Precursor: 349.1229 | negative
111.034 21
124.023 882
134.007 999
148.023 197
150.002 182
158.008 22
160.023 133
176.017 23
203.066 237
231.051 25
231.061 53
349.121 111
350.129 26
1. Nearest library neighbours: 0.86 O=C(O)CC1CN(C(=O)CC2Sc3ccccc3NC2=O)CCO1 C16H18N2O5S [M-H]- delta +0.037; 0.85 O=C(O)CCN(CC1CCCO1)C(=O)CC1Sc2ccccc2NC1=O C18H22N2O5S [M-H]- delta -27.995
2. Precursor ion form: [M-H]-
3. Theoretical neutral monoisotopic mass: 350.1300
4. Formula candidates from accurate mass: C17H22N2O4S (+0.4 ppm), C14H20F2N2O6 (+3.5 ppm), C10H25ClFN4O4P (+4.5 ppm), C13H22N2O9 (-6.7 ppm), C10H22ClF3N6S (+9.8 ppm); 80 CHNOPSFCl formulas within 10 ppm
5. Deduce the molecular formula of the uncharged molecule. C17H22N2O4S
6. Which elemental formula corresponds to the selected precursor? C17H21N2O4S-
7. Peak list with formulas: 203.066 C11H11N2S-; 150.002 C7H4NOS-; 148.023 C8H6NS-; 134.007 C7H4NS-; 124.023 C6H6NS-
8. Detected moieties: amide, lactam, alcohol, thioether, benzene ring
9. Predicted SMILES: CN(CC1(O)CCOCC1)C(=O)CC1Sc2ccccc2NC1=O
10. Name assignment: N-[(4-hydroxyoxan-4-yl)methyl]-N-methyl-2-(3-oxo-3,4-dihydro-2H-1,4-benzothiazin-2-yl)acetamide
11. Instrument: Bruker timsTOF Pro 2
12. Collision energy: 40 eV
13. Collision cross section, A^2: 184.5
